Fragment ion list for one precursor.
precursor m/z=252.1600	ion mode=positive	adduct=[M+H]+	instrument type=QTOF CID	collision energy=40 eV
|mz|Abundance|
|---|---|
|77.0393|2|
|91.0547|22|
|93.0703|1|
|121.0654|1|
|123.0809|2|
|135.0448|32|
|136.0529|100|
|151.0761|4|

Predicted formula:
C14H21NO3
Top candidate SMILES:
COc1cccc(CNC2CCCOC2)c1OC
